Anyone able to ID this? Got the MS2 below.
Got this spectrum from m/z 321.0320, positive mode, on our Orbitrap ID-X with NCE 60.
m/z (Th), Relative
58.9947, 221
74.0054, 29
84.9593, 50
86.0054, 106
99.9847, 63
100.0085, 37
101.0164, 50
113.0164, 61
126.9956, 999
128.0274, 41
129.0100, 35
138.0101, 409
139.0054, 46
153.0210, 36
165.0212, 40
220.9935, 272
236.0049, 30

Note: [M+H]+ assumed; M = 321.0320 - 1.0073 = 320.0247 Da.
Mass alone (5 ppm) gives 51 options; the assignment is C12H9ClN6OS, error 0.0 ppm, RDBE 11.
Identify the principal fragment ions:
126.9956 C4H3N2OS+, loss of C8H7ClN4
113.0164 C4H5N2S+, loss of C8H5ClN4O
101.0164 C3H5N2S+, loss of C9H5ClN4O
100.0085 C3H4N2S+, loss of C9H6ClN4O
86.0054 C3H4NS+, loss of C9H6ClN5O
Substructure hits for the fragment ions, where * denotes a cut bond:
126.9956 *C(=O)Nc1nccs1
101.0164 *Nc1nccs1
100.0085 *Nc1nccs1
86.0054 *c1nccs1
Solution: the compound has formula C12H9ClN6OS and SMILES O=C(Cn1nnnc1-c1ccc(Cl)cc1)Nc1nccs1.
